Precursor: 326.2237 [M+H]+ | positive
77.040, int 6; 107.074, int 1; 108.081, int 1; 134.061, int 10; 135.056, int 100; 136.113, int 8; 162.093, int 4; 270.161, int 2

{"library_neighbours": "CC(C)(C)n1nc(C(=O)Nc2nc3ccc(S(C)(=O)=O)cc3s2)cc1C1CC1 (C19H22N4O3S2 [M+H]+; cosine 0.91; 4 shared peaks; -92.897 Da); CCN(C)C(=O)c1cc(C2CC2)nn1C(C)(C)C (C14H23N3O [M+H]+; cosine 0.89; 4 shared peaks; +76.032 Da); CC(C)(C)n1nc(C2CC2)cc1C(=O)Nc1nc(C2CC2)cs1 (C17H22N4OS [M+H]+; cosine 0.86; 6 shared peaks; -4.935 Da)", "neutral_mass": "325.2154", "formula": "C20H27N3O", "rdbe": "9", "smiles": "CCN(C(=O)c1cc(C2CC2)n(C(C)(C)C)n1)c1ccccc1C", "name": "1-tert-butyl-5-cyclopropyl-N-ethyl-N-(2-methylphenyl)-1H-pyrazole-3-carboxamide", "instrument": "Bruker timsTOF Pro 2", "collision_energy": "40 eV", "ccs": "179.7"}
